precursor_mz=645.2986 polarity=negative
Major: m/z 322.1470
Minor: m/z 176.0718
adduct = [2M-H]-
neutral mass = 323.1533
formula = C17H22FNO4
smiles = COC(C)(C(=O)N1CCC(CC(=O)O)CC1)c1ccccc1F
instrument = Bruker timsTOF Pro 2
collision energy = 40 eV
ccs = 243.6
